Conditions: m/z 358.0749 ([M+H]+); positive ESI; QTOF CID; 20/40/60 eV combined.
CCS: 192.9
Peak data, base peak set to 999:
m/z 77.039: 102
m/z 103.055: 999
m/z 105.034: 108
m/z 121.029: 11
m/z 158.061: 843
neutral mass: 357.0671
precursor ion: C18H16NO5S+
fragments: 158.061 C10H8NO+; 105.034 C7H5O+; 77.039 C6H5+
diagnostic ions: 105.034 = benzoyl; 77.039 = phenyl
formula: C18H15NO5S
rdbe: 12
groups: ester; benzene ring
smiles: c1(C(=O)OCc2ncc(-c3ccccc3)o2)ccc(S(C)(=O)=O)cc1
